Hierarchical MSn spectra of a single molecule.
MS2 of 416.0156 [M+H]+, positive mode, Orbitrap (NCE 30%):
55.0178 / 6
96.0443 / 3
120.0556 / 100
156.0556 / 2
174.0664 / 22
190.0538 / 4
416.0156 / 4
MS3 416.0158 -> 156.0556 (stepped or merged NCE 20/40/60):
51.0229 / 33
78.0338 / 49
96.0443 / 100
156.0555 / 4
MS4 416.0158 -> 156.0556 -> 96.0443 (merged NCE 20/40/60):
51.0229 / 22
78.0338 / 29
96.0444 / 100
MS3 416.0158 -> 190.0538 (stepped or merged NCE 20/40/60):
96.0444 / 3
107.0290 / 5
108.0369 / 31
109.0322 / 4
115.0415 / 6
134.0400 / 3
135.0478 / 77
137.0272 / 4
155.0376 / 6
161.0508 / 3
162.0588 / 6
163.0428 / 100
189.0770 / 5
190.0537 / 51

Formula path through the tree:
C17H12BrFN5O2+ -(C8H6BrFN2O2)-> C9H6N3+
C17H12BrFN5O2+ -(C7H5BrN3O)-> C10H7FN2O+
Provide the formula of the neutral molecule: C17H11BrFN5O2
SMILES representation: Fc1ccc(Br)cc1-c1noc(CCc2nc(-c3ccccn3)no2)n1
